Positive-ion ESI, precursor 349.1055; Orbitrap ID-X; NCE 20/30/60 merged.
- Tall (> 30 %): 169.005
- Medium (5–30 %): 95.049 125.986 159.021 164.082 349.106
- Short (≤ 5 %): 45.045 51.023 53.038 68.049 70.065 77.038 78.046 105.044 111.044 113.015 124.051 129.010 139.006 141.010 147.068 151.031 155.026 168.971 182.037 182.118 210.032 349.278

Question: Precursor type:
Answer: [M+H]+
Question: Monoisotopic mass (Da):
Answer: 348.0989
Question: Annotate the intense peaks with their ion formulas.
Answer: 169.005 C8H6ClO2+; 164.082 C8H10N3O+; 129.010 C6H6ClO+; 113.015 C6H6Cl+
Question: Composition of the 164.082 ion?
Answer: C8H10N3O+
Question: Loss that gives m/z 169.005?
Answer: C8H12N4O
Question: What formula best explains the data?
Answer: C16H17ClN4O3
Question: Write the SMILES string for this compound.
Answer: COc1cc(C(=O)NC2CCN(c3cc(=O)[nH]cn3)C2)ccc1Cl
